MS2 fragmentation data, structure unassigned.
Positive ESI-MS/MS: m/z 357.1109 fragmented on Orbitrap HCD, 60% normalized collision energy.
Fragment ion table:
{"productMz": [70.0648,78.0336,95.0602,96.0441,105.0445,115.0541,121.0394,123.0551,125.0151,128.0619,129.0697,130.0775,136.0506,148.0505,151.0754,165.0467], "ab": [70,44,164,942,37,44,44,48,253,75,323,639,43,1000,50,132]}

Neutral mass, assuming [M+H]+: 357.1109 - 1.0073 = 356.1036 Da.
Within 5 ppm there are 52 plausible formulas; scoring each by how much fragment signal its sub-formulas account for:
C17H17N4O3P -0.6 ppm, 97%
C18H17ClN4O2 -1.1 ppm, 100%
C13H14F2N6O4 -2.3 ppm, 94%
C12H17F4N4O2P +3.1 ppm, 100%
C11H14ClFN10O +3.3 ppm, 100%
Result: C18H17ClN4O2 (-1.1 ppm, RDBE 12). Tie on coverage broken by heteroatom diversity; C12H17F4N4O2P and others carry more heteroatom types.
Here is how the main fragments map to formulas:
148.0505 C7H6N3O+, loss of C11H12ClNO
130.0775 C10H10+, loss of C8H8ClN4O2
129.0697 C10H9+, loss of C8H9ClN4O2
125.0151 C7H6Cl+, loss of C11H12N4O2; chlorobenzyl
96.0441 C5H6NO+, loss of C13H12ClN3O
Taken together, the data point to O=C(Cn1nc2ccccn2c1=O)N1CCCC1c1ccccc1Cl (C18H17ClN4O2).
Stereochemistry: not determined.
